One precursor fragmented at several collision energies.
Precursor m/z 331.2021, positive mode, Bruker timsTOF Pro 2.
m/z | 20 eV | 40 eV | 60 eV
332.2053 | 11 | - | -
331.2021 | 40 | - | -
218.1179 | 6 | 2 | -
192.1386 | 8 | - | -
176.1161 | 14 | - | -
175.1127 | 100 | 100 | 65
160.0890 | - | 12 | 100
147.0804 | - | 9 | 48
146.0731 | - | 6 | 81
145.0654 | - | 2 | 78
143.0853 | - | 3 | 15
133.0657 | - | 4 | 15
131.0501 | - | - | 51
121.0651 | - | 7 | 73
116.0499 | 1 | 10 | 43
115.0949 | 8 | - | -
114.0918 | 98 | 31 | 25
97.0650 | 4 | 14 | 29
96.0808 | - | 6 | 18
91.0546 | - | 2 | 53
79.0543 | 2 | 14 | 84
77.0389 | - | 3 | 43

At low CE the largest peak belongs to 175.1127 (C12H15O+); by high CE, 160.0890 (C11H12O+) is largest.
Which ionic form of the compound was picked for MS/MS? [M+H]+
Which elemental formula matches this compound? C19H26N2O3
Propose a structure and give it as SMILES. COc1ccc2c(c1)CCCC2CNC(=O)NC1CC2CCC1O2
